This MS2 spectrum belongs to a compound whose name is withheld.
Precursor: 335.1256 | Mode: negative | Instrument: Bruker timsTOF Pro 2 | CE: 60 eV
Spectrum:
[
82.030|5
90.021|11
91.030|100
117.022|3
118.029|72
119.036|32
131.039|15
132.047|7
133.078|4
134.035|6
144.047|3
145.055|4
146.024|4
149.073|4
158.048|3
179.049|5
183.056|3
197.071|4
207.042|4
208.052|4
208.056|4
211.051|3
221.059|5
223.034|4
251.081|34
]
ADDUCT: [M-H]-
FORMULA: C17H16N6O2
SMILES: Cc1ccc(C(=O)NC2CC2)cc1NC(=O)c1cnc2[nH]nnc2c1
NAME: N-[5-(cyclopropylcarbamoyl)-2-methylphenyl]-3H-[1,2,3]triazolo[4,5-b]pyridine-6-carboxamide
